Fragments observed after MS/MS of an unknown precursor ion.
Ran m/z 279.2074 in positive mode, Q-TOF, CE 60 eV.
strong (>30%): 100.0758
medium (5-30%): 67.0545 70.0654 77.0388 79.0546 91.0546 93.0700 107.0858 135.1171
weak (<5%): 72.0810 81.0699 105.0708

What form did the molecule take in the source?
[M+H]+
Neutral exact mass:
278.1994
Determine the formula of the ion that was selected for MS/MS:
C16H27N2O2+
Product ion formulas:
100.0758 C5H10NO+, 93.0700 C7H9+, 70.0654 C4H8N+
Note: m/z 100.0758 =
C5H10NO+
Precursor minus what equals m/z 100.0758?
C11H17NO
Class-specific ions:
100.0758 = methylene-morpholinium
Neutral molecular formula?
C16H26N2O2
Unsaturation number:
5
Identify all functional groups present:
amide, tertiary amine, morpholine
Q: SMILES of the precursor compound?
O=C(CN1CCOCC1)NC1C2CC3CC(C2)CC1C3
